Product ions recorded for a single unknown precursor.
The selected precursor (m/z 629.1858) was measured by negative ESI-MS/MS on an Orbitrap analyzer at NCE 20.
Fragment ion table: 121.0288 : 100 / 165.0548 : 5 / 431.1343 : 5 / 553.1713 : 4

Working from [M+HCOO]-: M = 629.1858 - 44.9982 = 584.1876 Da.
Exam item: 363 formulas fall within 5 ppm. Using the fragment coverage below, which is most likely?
C27H32N6O5S2 +0.1 ppm, 100%
C23H29FN6O11 -0.4 ppm, 100%
C36H21FN8 +0.5 ppm, 100%
C30H32O12 -3.0 ppm, 100%
Parsimony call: C30H32O12 (-3.0 ppm, RDBE 15) beats C36H21FN8, which covers the fragments equally but needs more heteroatom kinds.
Explained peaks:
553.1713 C29H29O11-, loss of C2H4O3
431.1343 C22H23O9-, loss of C9H10O5
165.0548 C9H9O3-, loss of C22H24O11
121.0288 C7H5O2-, loss of C24H28O12
What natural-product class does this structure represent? Terpenoids / Monoterpenoids
The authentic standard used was Benzoylpaeoniflorin, C30H32O12, SMILES C12CC3(OC4OC(COC(=O)c5ccccc5)C(O)C(O)C4O)C4(C)CC1(O)OC(O4)C23COC(=O)c1ccccc1.
Mirror-image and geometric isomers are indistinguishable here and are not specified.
